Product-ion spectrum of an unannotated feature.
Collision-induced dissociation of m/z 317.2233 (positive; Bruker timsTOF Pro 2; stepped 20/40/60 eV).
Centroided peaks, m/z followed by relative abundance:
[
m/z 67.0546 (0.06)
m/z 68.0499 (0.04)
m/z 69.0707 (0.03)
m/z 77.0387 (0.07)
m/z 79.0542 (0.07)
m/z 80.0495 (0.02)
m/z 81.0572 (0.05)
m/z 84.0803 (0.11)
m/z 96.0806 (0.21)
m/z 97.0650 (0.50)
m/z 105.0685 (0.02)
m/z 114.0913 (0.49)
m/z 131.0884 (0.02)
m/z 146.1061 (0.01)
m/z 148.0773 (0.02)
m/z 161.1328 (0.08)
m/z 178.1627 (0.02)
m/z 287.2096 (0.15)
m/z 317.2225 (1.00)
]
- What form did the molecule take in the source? [M+H-H2O]+
- Can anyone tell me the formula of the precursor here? C19H29N2O2+
- Best-fit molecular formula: C19H30N2O3
- What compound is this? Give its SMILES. CC(C)(C)c1ccc(CCNC(=O)NCC2(O)CCOCC2)cc1
